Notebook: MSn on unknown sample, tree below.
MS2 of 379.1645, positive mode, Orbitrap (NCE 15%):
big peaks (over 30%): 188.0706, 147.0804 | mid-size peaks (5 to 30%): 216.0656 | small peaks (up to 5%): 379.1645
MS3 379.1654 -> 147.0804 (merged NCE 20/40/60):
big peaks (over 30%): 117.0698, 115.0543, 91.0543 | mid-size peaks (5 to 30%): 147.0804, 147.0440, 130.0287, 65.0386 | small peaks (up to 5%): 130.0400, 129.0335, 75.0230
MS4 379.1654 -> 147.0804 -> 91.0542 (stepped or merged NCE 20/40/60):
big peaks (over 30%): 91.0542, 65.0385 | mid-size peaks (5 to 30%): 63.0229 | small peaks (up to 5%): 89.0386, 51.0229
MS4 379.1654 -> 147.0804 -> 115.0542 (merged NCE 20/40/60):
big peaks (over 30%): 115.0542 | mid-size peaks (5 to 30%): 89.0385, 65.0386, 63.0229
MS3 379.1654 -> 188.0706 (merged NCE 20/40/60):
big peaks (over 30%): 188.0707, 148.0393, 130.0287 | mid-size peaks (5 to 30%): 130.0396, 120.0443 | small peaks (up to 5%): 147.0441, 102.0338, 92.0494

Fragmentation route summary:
C22H23N2O4+ -(C12H12N2O3)-> C10H11O+ -(C3H4O)-> C7H7+
C22H23N2O4+ -(C12H12N2O3)-> C10H11O+ -(CH4O)-> C9H7+
C22H23N2O4+ -(C11H13NO2)-> C11H10NO2+
Anyone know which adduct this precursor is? [M+H]+. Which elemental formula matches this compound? C22H22N2O4. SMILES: CC(C)(C(=O)NCc1cccc2c1CCOC2)N1C(=O)c2ccccc2C1=O.
